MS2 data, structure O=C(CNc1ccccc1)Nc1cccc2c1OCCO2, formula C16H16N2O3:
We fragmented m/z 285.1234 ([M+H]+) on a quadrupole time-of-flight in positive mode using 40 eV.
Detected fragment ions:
intense	106.0654 [C7H8N+]
moderate	77.0387 [C6H5+] / 79.0541 [C6H7+] / 152.0714 [C8H10NO2+]
faint	124.0382 [C6H6NO2+]
Ion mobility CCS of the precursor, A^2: 166.9
